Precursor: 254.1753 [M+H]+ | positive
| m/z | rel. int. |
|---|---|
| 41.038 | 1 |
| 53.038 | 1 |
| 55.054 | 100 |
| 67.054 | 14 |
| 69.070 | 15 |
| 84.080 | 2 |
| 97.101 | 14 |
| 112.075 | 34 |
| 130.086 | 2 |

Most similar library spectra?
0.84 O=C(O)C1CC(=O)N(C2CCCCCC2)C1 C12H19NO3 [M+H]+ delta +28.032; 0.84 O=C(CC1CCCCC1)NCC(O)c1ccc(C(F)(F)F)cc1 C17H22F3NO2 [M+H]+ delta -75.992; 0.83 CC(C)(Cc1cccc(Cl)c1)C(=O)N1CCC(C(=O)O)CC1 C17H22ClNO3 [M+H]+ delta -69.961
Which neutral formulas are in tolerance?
C14H23NO3 (+0.9 ppm), C12H25F2NS (+1.8 ppm), C7H23N7OS (-1.8 ppm), C11H24FNO4 (-3.6 ppm), C9H24ClN5O (+4.3 ppm); 6 CHNOPSFCl formulas within 5 ppm
Write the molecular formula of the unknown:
C14H23NO3
What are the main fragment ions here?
112.075 C6H10NO+, 97.101 C7H13+, 69.070 C5H9+, 67.054 C5H7+, 55.054 C4H7+
Which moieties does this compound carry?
carboxylic acid, amide
SMILES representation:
O=C(O)C1CCC(NC(=O)C2CCCCCC2)C1
Instrument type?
Orbitrap ID-X
Which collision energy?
NCE 60%
